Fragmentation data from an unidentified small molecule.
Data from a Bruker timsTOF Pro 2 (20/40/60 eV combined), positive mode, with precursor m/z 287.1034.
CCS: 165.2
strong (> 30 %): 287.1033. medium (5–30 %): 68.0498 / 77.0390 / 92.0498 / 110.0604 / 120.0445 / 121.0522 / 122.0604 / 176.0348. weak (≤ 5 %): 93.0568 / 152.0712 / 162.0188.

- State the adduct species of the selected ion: [M+H-NH3]+
- Write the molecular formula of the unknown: C15H17N3O4
- Structure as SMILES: N(C(=O)Cc1c(C)noc1C)c1cc(C(N)=O)ccc1OC
